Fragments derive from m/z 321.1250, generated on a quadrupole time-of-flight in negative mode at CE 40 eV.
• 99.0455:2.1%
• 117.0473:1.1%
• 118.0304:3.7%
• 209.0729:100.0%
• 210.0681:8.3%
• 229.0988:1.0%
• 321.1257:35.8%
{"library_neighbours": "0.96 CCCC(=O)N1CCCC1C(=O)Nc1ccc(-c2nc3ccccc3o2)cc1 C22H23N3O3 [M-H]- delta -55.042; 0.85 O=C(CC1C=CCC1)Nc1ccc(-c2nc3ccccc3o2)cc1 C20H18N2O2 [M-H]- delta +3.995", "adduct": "[M-H]-", "candidate_formulas": "C13H23ClF4O2 (0.0 ppm), C13H24Cl2N4O (-1.4 ppm), C19H18N2O3 (+1.7 ppm); 48 CHNOPSFCl formulas within 10 ppm", "formula": "C19H18N2O3", "precursor_ion": "C19H17N2O3-", "fragments": "209.0729 C13H9N2O-, 118.0304 C7H4NO-", "groups": "amide; benzene ring", "name": "N-[4-(1,3-benzoxazol-2-yl)phenyl]oxane-3-carboxamide", "smiles": "c1(NC(=O)C2CCCOC2)ccc(-c2nc3ccccc3o2)cc1"}
